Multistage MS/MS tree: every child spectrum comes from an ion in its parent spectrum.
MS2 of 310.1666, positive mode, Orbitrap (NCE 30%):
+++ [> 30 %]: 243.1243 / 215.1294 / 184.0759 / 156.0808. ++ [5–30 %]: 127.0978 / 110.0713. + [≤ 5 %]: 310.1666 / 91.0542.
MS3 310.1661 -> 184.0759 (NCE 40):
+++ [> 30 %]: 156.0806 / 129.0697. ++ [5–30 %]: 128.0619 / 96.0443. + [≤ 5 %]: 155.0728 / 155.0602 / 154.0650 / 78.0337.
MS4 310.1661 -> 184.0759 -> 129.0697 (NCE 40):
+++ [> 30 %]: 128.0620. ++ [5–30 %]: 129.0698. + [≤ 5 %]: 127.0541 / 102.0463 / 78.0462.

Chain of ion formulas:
C17H20N5O+ -(C5H10N4)-> C12H10NO+ -(C2HNO)-> C10H9+
- Adduct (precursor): [M+H]+
- MolecularFormula: C17H19N5O
- SMILES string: Cn1cnc(CCNC(=O)C(c2ccccc2)n2cccc2)n1
